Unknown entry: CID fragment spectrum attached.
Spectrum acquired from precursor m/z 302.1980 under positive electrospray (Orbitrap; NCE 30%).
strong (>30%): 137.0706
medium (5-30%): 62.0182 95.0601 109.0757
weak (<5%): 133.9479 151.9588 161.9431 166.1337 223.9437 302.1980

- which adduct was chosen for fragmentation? [M+H]+
- Which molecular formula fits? C16H23N5O
- Best-matching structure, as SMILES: c1cc(CCC(=O)N2CCC(c3cc(C)[nH]n3)CC2)nn1C
